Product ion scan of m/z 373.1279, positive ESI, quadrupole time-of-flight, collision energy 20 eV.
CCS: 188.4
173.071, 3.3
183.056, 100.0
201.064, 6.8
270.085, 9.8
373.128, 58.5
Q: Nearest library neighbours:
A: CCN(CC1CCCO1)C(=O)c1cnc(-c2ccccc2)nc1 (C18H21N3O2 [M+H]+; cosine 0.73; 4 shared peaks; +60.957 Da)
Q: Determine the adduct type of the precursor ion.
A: [M+H]+
Q: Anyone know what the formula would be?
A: C19H15F3N4O
Q: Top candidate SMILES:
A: O=C(Nc1ccccc1NCC(F)(F)F)c1cnc(-c2ccccc2)nc1
Q: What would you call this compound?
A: 2-phenyl-N-{2-[(2,2,2-trifluoroethyl)amino]phenyl}pyrimidine-5-carboxamide
